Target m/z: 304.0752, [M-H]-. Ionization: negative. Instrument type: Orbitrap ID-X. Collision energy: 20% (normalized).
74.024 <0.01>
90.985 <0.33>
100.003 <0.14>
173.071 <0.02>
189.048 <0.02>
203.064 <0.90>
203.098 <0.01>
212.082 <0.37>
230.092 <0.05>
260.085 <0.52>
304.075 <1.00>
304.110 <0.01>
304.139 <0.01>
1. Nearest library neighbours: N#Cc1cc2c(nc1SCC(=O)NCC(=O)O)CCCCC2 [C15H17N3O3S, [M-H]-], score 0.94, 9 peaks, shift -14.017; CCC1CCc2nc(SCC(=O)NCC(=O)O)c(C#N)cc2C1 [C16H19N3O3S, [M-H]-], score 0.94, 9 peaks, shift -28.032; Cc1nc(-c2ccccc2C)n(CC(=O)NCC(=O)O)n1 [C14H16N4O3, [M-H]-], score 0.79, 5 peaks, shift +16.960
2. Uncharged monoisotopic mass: 305.0834
3. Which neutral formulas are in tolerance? C12H17FNO5P (-1.2 ppm), C12H17F2N3S2 (-2.4 ppm), C14H18ClF2NS (+2.7 ppm), C14H15N3O3S (-3.1 ppm); 26 CHNOPSFCl formulas within 5 ppm
4. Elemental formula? C14H15N3O3S
5. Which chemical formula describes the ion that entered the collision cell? C14H14N3O3S-
6. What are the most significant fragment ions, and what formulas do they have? 260.085 C13H14N3OS-; 203.064 C11H11N2S-; 100.003 C3H2NO3-
7. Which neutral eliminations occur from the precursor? CO2 (carbon dioxide) to 260.085
8. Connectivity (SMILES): C1CCCc2cc3c(N)c(C(=O)NCC(=O)O)sc3nc21
